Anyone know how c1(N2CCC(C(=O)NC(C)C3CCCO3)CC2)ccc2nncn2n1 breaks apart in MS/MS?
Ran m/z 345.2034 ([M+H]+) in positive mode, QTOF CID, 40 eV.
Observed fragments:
202.1095 (100%) 148.0621 (81%) 345.2037 (78%) 230.1048 (55%) 121.0513 (17%) 82.0657 (13%) 174.0784 (13%) 247.1313 (12%) 99.0808 (9%) 229.1199 (8%) 212.0946 (5%) 116.1078 (4%) 248.1152 (2%) 147.0923 (2%)
